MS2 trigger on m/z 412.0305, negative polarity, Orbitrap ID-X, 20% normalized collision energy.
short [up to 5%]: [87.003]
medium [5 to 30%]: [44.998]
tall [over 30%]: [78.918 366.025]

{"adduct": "[M+HCOO]-", "formula": "C18H14BrN3O", "precursor_ion": "C19H15BrN3O3-", "neutral_losses": "CH2O2 (formic acid from the adduct) to 366.025", "diagnostic_ions": "78.918 = bromide", "name": "N-[(2-BROMOPHENYL)METHYL]-[2,3'-BIPYRIDINE]-5-CARBOXAMIDE", "smiles": "O=C(NCc1ccccc1Br)c1ccc(-c2cccnc2)nc1"}
